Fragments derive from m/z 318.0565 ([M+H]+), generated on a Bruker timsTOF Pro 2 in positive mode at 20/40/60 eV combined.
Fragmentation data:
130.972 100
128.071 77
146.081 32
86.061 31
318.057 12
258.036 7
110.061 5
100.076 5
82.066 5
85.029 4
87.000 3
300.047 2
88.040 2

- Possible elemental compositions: C13H16ClNO4S (+1.2 ppm), C7H17ClN5O3PS (+4.4 ppm), C9H16ClNO9 (-6.7 ppm); 73 CHNOPSFCl formulas within 10 ppm
- Formula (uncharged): C13H16ClNO4S
- Product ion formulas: 258.036 C11H13ClNO2S+; 146.081 C6H12NO3+; 130.972 C5H4ClS+; 128.071 C6H10NO2+; 86.061 C4H8NO+
- Neutral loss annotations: C2H4O2 (acetic acid) to 258.036
- Which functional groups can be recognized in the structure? carboxylic acid, amide, morpholine, thiophene, aryl chloride
- Molecular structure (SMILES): C1COC(CC(=O)O)CN1C(=O)CCc1ccc(Cl)s1
